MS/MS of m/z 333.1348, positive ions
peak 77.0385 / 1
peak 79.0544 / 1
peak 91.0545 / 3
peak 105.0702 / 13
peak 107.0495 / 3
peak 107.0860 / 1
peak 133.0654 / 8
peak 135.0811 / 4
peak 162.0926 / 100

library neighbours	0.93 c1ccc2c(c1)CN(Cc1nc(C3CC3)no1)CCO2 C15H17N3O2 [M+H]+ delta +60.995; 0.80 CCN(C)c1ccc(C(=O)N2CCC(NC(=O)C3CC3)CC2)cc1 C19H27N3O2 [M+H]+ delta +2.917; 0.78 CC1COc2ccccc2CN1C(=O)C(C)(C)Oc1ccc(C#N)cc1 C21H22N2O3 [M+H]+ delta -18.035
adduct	[M+H]+
candidate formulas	C11H18ClFN8O (-0.3 ppm), C19H16N4O2 (+0.6 ppm), C10H22ClFN4O5 (+3.8 ppm), C15H24O6S (-5.5 ppm), C15H12N10 (+8.7 ppm); 66 CHNOPSFCl formulas within 10 ppm
formula	C19H16N4O2
fragments	162.0926 C10H12NO+; 135.0811 C9H11O+; 133.0654 C9H9O+; 105.0702 C8H9+; 91.0545 C7H7+
smiles	N#Cc1ccc(-c2nnc(CN3CCOc4ccccc4C3)o2)cc1
instrument	Bruker timsTOF Pro 2
collision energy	20/40/60 eV combined
ccs	187.4
